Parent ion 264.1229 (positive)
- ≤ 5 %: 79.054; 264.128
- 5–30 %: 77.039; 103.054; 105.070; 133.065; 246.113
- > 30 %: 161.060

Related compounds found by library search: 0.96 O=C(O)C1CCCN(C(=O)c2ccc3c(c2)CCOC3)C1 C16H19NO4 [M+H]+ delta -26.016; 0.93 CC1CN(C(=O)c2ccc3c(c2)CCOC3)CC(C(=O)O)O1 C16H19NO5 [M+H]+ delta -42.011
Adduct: [M+H]+
Deduce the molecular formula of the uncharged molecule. C14H17NO4
Can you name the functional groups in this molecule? carboxylic acid, amide, benzene ring
Proposed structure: CC(CNC(=O)c1ccc2c(c1)CCOC2)C(=O)O
Instrument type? Bruker timsTOF Pro 2
Which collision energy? 20/40/60 eV combined
Collision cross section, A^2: 162.8
